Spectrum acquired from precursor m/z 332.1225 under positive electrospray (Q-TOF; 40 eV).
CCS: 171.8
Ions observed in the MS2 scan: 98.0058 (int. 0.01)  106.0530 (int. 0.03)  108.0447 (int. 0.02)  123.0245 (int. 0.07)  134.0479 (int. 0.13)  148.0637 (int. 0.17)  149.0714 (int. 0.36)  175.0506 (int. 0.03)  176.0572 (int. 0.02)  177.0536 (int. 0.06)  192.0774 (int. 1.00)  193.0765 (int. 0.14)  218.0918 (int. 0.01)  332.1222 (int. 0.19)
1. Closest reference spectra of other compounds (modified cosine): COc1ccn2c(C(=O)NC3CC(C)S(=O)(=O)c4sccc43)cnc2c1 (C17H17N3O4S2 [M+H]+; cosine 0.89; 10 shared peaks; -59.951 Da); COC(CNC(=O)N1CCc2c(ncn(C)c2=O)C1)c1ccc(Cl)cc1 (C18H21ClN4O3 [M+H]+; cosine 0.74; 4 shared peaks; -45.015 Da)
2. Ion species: [M+H]+
3. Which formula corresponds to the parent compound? C14H16F3N3O3
4. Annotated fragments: 149.0714 C8H9N2O+, 148.0637 C8H8N2O+, 134.0479 C7H6N2O+
5. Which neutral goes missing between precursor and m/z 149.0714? C6H8F3NO2
6. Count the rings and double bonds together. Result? 7
7. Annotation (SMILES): COc1ccn2c(C(=O)NC(C)(C)C(O)C(F)(F)F)cnc2c1
